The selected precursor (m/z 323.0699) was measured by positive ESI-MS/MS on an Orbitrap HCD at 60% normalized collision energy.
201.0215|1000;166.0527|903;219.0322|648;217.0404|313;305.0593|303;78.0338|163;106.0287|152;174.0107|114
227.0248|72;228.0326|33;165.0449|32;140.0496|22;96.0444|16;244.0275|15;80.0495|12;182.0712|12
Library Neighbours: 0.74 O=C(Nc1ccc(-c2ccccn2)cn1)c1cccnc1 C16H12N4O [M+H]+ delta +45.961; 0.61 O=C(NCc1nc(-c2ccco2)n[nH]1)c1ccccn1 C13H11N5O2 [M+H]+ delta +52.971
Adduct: [M+H]+
Formula: C17H11ClN4O
Groups: amide; benzene ring; pyridine; indole; aryl chloride
Smiles: O=C(Nc1cc(Cl)cc2c1[nH]c1cnccc12)c1cccnc1
